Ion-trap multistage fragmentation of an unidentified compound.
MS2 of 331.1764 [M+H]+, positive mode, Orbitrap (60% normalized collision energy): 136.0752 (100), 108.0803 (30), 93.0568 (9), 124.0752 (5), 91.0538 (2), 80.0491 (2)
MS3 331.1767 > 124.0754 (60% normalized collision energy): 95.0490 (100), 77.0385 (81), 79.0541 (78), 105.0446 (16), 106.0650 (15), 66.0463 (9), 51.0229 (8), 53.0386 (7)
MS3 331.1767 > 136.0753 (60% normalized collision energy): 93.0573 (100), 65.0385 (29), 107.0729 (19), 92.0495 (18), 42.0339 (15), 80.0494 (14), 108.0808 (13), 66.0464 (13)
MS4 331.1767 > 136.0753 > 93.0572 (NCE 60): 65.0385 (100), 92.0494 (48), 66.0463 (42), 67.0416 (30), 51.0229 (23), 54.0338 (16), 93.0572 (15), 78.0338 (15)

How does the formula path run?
C17H23N4O3+ -(C10H13N3O2)-> C7H10NO+
C17H23N4O3+ -(C9H13N3O2)-> C8H10NO+ -(C2H3O)-> C6H7N+
formula	C17H22N4O3
smiles	c1(CNC(=O)c2n[nH]c3c2CC(C)OC3C)c(C)cc(C)[nH]c1=O
